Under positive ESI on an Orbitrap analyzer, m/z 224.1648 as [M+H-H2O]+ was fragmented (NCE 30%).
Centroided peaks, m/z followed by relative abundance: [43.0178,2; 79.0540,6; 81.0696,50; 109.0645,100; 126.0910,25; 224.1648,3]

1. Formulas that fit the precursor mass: C13H23NO3 (+1.2 ppm)
2. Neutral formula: C13H23NO3
3. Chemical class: Lipids and lipid-like molecules > Fatty Acyls > Fatty amides
4. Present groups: amide, alcohol
5. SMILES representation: C(=O)(NC(CO)C(C)(O)CC)C(C)=CC=CC
